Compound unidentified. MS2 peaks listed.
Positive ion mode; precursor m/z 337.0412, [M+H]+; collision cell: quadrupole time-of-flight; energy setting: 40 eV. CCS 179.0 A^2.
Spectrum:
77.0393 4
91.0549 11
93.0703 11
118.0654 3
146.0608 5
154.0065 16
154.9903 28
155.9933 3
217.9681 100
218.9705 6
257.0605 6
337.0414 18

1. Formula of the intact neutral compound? C15H13ClN2O3S
2. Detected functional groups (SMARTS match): amide, sulfonamide, benzene ring, aryl chloride
3. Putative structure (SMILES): c12ccccc1CN(C(=O)c1ccc(S(N)(=O)=O)cc1Cl)C2
4. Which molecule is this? 3-chloro-4-(2,3-dihydro-1H-isoindole-2-carbonyl)benzene-1-sulfonamide
